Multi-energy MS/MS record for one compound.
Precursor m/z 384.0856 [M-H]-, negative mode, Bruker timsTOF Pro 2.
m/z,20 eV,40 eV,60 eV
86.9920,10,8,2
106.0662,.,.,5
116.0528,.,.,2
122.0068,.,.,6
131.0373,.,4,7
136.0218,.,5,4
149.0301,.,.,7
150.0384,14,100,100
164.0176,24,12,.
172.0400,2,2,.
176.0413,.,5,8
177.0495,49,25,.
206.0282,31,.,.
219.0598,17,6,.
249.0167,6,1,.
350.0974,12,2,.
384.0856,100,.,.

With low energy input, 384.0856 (C19H18N3O2S2-) is the prominent product ion; with high energy input, 150.0384 (C8H8NS-) is.
1. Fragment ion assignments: 219.0598 C11H11N2OS-; 177.0495 C9H9N2S-; 164.0176 C8H6NOS-; 150.0384 C8H8NS-
2. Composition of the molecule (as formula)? C19H19N3O2S2
3. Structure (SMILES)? O=C(CSCc1nc2sc3c(c2c(=O)[nH]1)CCCC3)Nc1ccccc1
